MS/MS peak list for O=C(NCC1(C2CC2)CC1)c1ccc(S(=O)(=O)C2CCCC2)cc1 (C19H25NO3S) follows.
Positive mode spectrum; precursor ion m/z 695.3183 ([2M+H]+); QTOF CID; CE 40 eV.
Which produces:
348.1635 100
237.0585 92
95.0858 11
254.0856 7
CCS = 267.4
